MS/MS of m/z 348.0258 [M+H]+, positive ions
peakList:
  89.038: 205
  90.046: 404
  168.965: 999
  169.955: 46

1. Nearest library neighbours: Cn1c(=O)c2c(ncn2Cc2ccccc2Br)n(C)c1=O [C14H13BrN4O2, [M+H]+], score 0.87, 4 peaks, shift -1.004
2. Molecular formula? C13H18BrNO3S
3. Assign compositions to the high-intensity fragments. 168.965 C7H6Br+; 90.046 C7H6+; 89.038 C7H5+
4. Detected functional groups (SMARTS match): alcohol, sulfonamide, benzene ring, aryl bromide
5. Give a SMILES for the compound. O=S(=O)(Cc1ccc(Br)cc1)NC1CCCCC1O
6. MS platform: Bruker timsTOF Pro 2
7. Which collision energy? 60 eV
8. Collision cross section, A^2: 178.4
